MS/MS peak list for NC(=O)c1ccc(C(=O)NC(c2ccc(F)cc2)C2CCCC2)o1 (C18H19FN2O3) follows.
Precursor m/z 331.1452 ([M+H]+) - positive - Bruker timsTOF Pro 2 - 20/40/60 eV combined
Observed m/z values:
strong (>30%): 109.045 [C7H6F+]
medium (5-30%): 138.020 [C6H4NO3+] 155.045 [C6H7N2O3+] 177.108 [C12H14F+]
weak (<5%): 81.070 [C6H9+] 83.029 95.013 [C5H3O2+] 135.061 [C9H8F+]
